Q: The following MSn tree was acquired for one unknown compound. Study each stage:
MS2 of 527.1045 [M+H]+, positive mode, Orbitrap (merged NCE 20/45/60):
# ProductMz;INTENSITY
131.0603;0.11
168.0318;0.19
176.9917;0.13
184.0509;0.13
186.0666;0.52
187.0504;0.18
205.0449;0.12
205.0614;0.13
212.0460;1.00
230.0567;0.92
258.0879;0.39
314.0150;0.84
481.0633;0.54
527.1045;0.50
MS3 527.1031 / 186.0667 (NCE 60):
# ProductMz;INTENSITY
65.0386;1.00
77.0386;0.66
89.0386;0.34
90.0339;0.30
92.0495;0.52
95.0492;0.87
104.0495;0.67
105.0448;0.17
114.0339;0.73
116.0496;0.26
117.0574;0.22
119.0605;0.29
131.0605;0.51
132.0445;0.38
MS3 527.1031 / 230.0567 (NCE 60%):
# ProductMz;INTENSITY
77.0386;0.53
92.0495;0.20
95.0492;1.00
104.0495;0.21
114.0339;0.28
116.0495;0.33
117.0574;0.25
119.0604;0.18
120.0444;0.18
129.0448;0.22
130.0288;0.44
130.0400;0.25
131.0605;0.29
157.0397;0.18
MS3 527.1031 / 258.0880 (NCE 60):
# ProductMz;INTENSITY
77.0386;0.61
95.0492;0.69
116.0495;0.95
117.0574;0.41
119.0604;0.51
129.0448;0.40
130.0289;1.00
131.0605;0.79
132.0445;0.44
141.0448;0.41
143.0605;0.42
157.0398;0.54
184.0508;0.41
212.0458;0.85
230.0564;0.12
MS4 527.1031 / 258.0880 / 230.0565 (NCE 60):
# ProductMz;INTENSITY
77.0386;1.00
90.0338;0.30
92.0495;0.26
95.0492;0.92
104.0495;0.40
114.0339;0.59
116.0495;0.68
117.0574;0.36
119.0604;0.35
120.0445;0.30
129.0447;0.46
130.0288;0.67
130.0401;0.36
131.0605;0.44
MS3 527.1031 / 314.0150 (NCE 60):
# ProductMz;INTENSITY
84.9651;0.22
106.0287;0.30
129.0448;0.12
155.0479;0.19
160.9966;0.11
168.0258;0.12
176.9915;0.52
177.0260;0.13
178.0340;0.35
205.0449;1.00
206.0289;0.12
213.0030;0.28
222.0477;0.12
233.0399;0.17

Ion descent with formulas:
C24H18ClF2N6O4+, minus C14H10ClF2N3O3 gives C10H8N3O+
FORMULA	C24H17ClF2N6O4
SMILES	CCOC(=O)c1cnn(-c2ccccc2)c1NC(=O)c1cc2nc(-c3ccco3)cc(C(F)(F)Cl)n2n1
NAME	Mycro3
